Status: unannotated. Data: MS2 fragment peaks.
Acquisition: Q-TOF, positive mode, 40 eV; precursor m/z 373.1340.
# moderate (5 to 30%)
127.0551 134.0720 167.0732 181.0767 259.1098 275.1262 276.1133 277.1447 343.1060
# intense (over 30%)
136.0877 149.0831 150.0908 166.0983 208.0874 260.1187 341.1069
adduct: [M+H]+
neutral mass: 372.1256
precursor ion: C18H21N4O3S+
fragments: 341.1069 C17H17N4O2S+; 166.0983 C8H12N3O+; 149.0831 C7H9N4+; 136.0877 C7H10N3+; 127.0551 C10H7+
neutral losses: CH4O (methanol) to 341.1069
formula: C18H20N4O3S
rdbe: 11
groups: methoxy; sulfonamide; benzene ring
smiles: COCc1nc2n(n1)CCCC2NS(=O)(=O)c1ccc2ccccc2c1
